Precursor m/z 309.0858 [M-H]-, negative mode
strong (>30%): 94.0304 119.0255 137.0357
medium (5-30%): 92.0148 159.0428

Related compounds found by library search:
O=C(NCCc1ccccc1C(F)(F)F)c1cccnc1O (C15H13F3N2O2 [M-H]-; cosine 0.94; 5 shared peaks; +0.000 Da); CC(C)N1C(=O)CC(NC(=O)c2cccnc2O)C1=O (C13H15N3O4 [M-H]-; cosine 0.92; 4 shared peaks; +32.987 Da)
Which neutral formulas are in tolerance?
C15H13F3N2O2 (+0.5 ppm), C8H13F3N8S (-1.7 ppm), C14H18ClF3O2 (-5.4 ppm), C12H22O5S2 (+7.1 ppm), C10H19F4O4P (-8.5 ppm); 61 CHNOPSFCl formulas within 10 ppm
Which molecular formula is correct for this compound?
C15H13F3N2O2
Any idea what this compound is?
2-hydroxy-N-{2-[4-(trifluoromethyl)phenyl]ethyl}pyridine-3-carboxamide
What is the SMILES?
O=C(NCCc1ccc(C(F)(F)F)cc1)c1cccnc1O
Which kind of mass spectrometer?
Bruker timsTOF Pro 2
CE:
40 eV
Collision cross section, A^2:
170.4
